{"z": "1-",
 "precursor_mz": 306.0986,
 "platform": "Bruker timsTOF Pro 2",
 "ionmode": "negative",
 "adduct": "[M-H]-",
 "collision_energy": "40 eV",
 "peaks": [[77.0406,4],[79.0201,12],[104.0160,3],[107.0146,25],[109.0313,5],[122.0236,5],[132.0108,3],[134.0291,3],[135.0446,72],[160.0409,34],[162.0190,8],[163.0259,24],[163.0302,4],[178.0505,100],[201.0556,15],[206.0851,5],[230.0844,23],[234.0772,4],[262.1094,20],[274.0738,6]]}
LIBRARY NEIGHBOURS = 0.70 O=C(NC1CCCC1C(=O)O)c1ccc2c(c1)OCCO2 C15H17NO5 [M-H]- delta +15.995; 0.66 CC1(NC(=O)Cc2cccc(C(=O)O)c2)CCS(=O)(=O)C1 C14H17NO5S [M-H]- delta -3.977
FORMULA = C15H17NO6
FRAGMENTS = 274.0738 C14H12NO5-, 262.1094 C14H16NO4-, 230.0844 C13H12NO3-, 206.0851 C11H12NO3-, 160.0409 C9H6NO2-, 135.0446 C8H7O2-, 107.0146 C6H3O2-, 79.0201 C5H3O-
NEUTRAL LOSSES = CH4O (methanol) to 274.0738; CO2 (carbon dioxide) to 262.1094
SMILES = COC1(C(=O)O)CCN(C(=O)c2ccc3c(c2)OCCO3)C1
NAME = 1-(2,3-dihydro-1,4-benzodioxine-6-carbonyl)-3-methoxypyrrolidine-3-carboxylic acid
